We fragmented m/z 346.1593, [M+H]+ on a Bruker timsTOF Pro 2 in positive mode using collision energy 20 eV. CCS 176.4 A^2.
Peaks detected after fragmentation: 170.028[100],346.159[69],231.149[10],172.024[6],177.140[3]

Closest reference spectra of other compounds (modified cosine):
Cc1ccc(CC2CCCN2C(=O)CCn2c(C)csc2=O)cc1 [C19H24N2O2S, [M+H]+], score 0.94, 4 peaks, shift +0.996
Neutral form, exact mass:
345.1511
Neutral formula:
C18H23N3O2S
Which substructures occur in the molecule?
amide; aniline nitrogen; benzene ring; piperazine; thiazole
Give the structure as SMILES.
c1(C)cccc(N2CCN(C(=O)CCn3c(C)csc3=O)CC2)c1
